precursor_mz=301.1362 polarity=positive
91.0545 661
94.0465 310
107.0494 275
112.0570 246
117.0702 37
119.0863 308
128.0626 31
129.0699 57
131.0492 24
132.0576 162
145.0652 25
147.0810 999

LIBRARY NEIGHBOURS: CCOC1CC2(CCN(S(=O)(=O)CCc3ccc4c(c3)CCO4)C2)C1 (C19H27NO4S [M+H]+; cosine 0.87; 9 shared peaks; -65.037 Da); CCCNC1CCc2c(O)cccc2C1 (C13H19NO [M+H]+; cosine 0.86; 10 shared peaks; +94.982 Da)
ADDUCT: [M+H]+
FORMULA: C14H18F2N2O3
FRAGMENTS: 129.0699 C10H9+; 128.0626 C10H8+; 117.0702 C9H9+; 112.0570 C3H8F2NO+; 107.0494 C7H7O+; 94.0465 C3H6F2N+; 91.0545 C7H7+
GROUPS: alcohol; urea; benzene ring
SMILES: O=C(NCC1CCOc2ccccc21)NCC(F)(F)CO
INSTRUMENT: Bruker timsTOF Pro 2
COLLISION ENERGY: 40 eV
CCS: 161.2
